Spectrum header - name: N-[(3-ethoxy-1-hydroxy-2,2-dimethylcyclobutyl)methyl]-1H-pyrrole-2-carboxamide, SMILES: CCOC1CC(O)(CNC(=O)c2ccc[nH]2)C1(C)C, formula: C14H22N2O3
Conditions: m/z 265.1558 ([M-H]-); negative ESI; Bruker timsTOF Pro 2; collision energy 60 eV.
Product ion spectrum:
strong (>30%): 91.0300 [C5H3N2-]
medium (5-30%): 105.0453 [C6H5N2-] 121.0396 [C6H5N2O-] 94.0283 [C5H4NO-] 173.0753 66.0334 [C4H4N-] 131.0623 [C8H7N2-] 70.0407 [C4H6O-]
weak (<5%): 185.0726 [C11H9N2O-] 121.0546 [C7H7NO-] 187.0849 170.0474
CCS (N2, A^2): 169.3
